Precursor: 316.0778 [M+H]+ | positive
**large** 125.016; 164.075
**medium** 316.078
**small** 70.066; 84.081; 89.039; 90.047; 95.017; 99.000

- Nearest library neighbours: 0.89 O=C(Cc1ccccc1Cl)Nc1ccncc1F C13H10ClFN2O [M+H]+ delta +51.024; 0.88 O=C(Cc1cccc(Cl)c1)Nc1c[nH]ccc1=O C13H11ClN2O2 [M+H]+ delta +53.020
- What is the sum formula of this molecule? C14H18ClNO3S
- Formula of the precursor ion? C14H19ClNO3S+
- Structural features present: amide; sulfone; benzene ring; pyrrolidine; aryl chloride
- Can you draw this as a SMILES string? CS(=O)(=O)CC1CCCN1C(=O)Cc1ccc(Cl)cc1
- Which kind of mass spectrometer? Bruker timsTOF Pro 2
- CE: stepped 20/40/60 eV
- Collision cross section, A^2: 168.3
